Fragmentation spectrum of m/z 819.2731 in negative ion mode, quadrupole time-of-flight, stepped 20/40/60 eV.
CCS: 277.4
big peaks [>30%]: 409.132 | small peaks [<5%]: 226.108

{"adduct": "[2M-H]-", "neutral_mass": "410.1413", "formula": "C21H22N4O3S"}
